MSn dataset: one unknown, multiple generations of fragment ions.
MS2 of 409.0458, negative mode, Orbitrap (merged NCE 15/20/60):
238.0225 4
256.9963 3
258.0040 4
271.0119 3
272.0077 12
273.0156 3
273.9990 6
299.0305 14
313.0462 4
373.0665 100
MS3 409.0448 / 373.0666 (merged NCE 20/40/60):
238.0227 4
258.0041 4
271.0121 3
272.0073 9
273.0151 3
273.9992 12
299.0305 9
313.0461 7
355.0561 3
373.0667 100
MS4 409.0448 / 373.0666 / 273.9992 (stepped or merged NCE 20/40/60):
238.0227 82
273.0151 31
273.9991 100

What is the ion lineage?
C15H14Cl2F3N4O2-, minus ClH gives C15H13ClF3N4O2-
- Which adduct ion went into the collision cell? [M+Cl]-
- what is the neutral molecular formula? C15H14ClF3N4O2
- SMILES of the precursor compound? Cc1[nH]c2c(N3CCOC(CO)C3)c(C#N)c(C(F)(F)F)nc2c1Cl
